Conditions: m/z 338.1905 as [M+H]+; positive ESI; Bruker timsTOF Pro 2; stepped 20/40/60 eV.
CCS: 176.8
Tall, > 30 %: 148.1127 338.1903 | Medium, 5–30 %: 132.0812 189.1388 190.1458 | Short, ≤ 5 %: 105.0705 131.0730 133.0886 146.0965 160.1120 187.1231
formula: C17H27N3O2S
smiles: Cc1cccc(C)c1N1CCN(S(=O)(=O)N2CCCCC2)CC1
